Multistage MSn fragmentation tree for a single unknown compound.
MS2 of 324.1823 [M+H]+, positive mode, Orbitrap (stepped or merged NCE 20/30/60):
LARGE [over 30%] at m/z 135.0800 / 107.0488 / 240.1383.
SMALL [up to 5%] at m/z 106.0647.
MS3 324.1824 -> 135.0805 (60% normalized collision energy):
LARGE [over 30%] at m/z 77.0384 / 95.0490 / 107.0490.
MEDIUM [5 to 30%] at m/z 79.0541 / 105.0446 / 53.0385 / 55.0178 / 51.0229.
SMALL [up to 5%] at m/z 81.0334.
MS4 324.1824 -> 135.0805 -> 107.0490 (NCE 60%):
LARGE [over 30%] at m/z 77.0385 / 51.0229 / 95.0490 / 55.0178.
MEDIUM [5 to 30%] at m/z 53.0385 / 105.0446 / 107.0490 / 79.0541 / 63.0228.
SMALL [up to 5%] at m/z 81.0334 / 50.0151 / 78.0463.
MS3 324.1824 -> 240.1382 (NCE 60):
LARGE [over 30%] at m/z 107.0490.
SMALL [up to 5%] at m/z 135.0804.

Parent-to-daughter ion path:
C18H22N5O+ -(C9H11N5)-> C9H11O+ -(C2H4)-> C7H7O+
C18H22N5O+ -(C2H4N4)-> C16H18NO+
Deduce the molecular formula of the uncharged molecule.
C18H21N5O
Q: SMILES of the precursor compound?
CCOc1ccc(CNc2ccc(CNc3ncn[nH]3)cc2)cc1
Molecule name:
N-{4-[(4-ethoxybenzyl)amino]benzyl}-1H-1,2,4-triazol-5-amine
